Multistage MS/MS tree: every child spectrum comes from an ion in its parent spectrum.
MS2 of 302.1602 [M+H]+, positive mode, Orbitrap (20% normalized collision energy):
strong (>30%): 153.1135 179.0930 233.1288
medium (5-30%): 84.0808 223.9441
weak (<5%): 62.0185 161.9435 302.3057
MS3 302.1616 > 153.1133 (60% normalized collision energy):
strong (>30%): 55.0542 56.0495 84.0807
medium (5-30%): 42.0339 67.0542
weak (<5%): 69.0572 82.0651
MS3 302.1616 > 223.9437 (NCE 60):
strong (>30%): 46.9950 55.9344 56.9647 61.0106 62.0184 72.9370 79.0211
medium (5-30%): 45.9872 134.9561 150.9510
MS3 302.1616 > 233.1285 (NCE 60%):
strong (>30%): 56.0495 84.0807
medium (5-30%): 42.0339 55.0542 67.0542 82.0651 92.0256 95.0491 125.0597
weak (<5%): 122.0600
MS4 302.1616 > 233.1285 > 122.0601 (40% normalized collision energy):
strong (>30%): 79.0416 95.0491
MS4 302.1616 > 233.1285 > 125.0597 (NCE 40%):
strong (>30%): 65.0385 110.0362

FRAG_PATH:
C15H20N5O2+ -(C8H7NO2)-> C7H13N4+
C15H20N5O2+ -(C2H3N3)-> C13H17N2O2+ -(C6H9NO)-> C7H8NO+
Write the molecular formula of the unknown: C15H19N5O2
Identify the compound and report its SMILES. COc1cccc(NC(=O)N2CCCC2Cn2cncn2)c1
